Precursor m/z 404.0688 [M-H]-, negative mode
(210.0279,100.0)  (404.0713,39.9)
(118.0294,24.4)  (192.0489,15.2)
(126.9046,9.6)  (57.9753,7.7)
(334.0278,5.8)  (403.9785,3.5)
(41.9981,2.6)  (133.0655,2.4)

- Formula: C19H14F3N3O2S
- Interpreted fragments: 334.0278 C15H7F3N3OS-; 192.0489 C10H10NOS-; 57.9753 CNS-
- Are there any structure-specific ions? 41.9981 = cyanate
- Hydrogen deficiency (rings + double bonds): 13
- Functional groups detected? lactam, phenol, aniline nitrogen, nitrile, benzene ring, trifluoromethyl
- Can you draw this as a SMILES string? CC1(C)C(=O)N(c2ccc(C#N)c(C(F)(F)F)c2)C(=S)N1c1ccc(O)cc1
- Instrument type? Orbitrap ID-X
- CE: NCE 20/30/45/60 merged
